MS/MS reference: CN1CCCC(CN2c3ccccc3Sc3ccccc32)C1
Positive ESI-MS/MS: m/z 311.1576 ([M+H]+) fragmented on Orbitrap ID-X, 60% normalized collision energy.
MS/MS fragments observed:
Tall | 58.0650 [C3H8N+], 70.0649 [C4H8N+], 112.1119 [C7H14N+], 180.0810 [C13H10N+], 212.0533 [C13H10NS+]
Medium | 44.0494 [C2H6N+], 84.0806 [C5H10N+], 98.0962 [C6H12N+], 179.0732 [C13H9N+], 199.0452 [C12H9NS+], 236.0534 [C15H10NS+], 237.0611 [C15H11NS+]
